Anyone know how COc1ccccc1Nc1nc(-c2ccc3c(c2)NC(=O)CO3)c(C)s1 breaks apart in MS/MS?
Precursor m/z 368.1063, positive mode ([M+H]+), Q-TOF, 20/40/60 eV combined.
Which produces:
146.064 6%
158.061 4%
174.079 3%
175.051 3%
187.064 6%
190.033 3% "C10H8NOS+"
201.067 4%
202.074 5%
218.029 5%
219.036 5%
220.035 5%
235.057 7%
320.104 13%
336.081 4% "C18H14N3O2S+"
340.113 3% "C18H18N3O2S+"
368.109 100% "C19H18N3O3S+"
